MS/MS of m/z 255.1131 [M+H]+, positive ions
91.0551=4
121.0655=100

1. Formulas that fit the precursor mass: C15H14N2O2 (+1.2 ppm), C10H17F3N2S (-2.5 ppm), C9H20Cl2N4 (-2.7 ppm), C9H16F2N2O4 (-7.8 ppm); 19 CHNOPSFCl formulas within 10 ppm
2. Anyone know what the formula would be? C15H14N2O2
3. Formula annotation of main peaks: 121.0655 C8H9O+, 91.0551 C7H7+
4. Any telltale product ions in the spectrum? 91.0551 = benzyl/tropylium
5. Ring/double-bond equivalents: 10
6. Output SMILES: COc1cccc(Cn2ccc(C)c(C#N)c2=O)c1
7. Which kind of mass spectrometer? Bruker timsTOF Pro 2
8. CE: 20 eV
9. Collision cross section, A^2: 160.1
